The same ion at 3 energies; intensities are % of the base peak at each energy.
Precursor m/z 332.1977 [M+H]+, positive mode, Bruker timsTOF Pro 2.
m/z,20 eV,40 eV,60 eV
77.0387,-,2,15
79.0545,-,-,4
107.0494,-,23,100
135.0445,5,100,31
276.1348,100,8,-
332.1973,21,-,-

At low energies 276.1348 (C14H18N3O3+) dominates the spectrum; 107.0494 (C7H7O+) does so at high energies.
{"fragments": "276.1348 C14H18N3O3+, 135.0445 C8H7O2+, 107.0494 C7H7O+, 77.0387 C6H5+", "formula": "C18H25N3O3", "smiles": "CC(C)(C)OC(=O)c1ccc(CNc2nnc(C(C)(C)C)o2)cc1"}
